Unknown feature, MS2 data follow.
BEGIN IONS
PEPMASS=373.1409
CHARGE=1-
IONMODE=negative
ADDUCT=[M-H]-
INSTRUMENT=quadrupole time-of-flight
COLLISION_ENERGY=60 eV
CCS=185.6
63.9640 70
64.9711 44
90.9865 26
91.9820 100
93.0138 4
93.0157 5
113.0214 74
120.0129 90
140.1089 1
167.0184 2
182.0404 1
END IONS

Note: [M-H]- assumed; M = 373.1409 + 1.0073 = 374.1482 Da.
Accurate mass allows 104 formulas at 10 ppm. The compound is C17H24F2N2O3S (+1.6 ppm, 6 rings plus double bonds).
Subformula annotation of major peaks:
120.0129 C3H6NO2S-, loss of C14H17F2NO
113.0214 C6H3F2-, loss of C11H20N2O3S
93.0138 C6H2F-, loss of C11H21FN2O3S
91.9820 CH2NO2S-, loss of C16H21F2NO
90.9865 C2H3O2S-, loss of C15H20F2N2O
64.9711 HO2S-, loss of C17H22F2N2O
63.9640 O2S-, loss of C17H23F2N2O
Pieces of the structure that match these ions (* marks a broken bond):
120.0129 *N1CCCS1(=O)=O
113.0214 *c1ccc(F)c(F)c1
90.9865 *CCS(*)(=O)=O
Output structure CCCCC(C(=O)NC(C)c1ccc(F)c(F)c1)N1CCCS1(=O)=O, formula C17H24F2N2O3S.
